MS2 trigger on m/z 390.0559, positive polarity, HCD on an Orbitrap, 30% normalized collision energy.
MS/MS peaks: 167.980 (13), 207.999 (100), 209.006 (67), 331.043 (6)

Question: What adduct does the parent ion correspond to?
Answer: [M+H]+
Question: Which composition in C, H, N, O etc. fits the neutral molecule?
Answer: C19H16ClNO4S
Question: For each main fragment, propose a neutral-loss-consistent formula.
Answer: 331.043 C17H14ClNO2S+, 207.999 C10H7ClNS+
Question: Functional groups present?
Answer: carboxylic acid; benzene ring; thiazole; aryl chloride
Question: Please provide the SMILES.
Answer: Cc1cc(OCc2nc(-c3ccccc3Cl)cs2)ccc1OCC(=O)O
